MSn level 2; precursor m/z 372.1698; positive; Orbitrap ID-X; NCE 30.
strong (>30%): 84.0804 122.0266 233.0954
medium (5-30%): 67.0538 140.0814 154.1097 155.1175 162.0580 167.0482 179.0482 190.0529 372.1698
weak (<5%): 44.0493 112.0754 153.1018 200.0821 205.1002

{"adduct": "[M+H]+", "formula": "C15H25N5O4S", "smiles": "CN(C)c1nccnc1OC1CCCN(C(=O)CN(C)S(C)(=O)=O)C1"}
